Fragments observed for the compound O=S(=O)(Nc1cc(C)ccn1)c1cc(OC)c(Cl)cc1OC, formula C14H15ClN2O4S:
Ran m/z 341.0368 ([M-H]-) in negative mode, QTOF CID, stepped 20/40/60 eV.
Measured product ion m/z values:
105.0462,19 = C6H5N2-|107.0612,23 = C6H7N2-|183.0555,5|184.0416,6|193.0063,4|211.0521,6|220.0180,3|230.0265,3|231.0320,3|247.0286,32|262.0512,23|277.0752,73|294.9948,35 = C12H8ClN2O3S-|309.0108,14 = C13H10ClN2O3S-|341.0386,100 = C14H14ClN2O4S-
Ion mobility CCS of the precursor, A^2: 175.0
